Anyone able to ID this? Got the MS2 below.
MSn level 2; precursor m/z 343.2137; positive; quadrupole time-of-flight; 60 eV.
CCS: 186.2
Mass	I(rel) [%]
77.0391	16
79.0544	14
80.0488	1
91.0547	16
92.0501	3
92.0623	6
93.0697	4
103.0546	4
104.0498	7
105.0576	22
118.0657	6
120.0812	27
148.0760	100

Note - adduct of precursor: [M+H]+
Which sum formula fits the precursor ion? C19H27N4O2+
Single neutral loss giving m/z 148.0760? C10H17N3O
What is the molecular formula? C19H26N4O2
Best-matching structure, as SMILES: n1oc(C)cc1CN1CCCN(C(=O)c2ccc(N(C)C)cc2)CC1
